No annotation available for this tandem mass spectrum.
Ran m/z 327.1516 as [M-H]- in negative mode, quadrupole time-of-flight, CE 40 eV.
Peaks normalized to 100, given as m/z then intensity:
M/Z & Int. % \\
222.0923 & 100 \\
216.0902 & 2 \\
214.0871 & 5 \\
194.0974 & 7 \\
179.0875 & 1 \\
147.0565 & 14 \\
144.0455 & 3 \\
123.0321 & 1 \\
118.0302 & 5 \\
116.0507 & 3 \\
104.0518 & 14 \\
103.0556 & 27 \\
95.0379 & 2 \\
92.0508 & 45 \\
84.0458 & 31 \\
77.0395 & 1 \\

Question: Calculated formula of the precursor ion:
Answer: C19H20FN2O2-
Question: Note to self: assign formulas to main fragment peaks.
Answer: 222.0923 C15H12NO-; 147.0565 C8H7N2O-; 103.0556 C8H7-; 92.0508 C6H6N-; 84.0458 C4H6NO-
Question: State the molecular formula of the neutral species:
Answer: C19H21FN2O2
Question: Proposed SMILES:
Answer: CC(C)(F)C(=O)NC(Cc1ccccc1)C(=O)Nc1ccccc1
